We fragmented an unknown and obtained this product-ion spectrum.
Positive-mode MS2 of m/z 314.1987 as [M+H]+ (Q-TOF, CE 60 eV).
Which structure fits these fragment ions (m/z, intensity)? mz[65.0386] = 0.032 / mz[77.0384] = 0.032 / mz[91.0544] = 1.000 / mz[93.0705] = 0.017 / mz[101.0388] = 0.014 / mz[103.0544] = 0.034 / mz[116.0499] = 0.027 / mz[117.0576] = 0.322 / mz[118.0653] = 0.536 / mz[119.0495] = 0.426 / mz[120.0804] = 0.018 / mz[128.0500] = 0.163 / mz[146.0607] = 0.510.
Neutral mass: 313.1903. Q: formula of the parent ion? C17H24N5O+. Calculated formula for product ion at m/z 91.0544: C7H7+. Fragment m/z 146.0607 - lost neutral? C8H16N4. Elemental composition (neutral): C17H23N5O. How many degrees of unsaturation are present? 9. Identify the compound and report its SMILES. CN(C)C(CNC(=O)N1Cc2ccccc2C1)c1cnn(C)c1. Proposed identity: N-[2-(dimethylamino)-2-(1-methyl-1H-pyrazol-4-yl)ethyl]-2,3-dihydro-1H-isoindole-2-carboxamide.
